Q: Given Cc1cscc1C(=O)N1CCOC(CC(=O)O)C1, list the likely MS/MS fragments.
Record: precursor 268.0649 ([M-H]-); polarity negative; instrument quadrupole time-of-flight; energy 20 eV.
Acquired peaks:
97.012: 0.20
141.002: 1.00
184.044: 0.07
224.076: 0.12
268.066: 0.27
CCS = 162.3
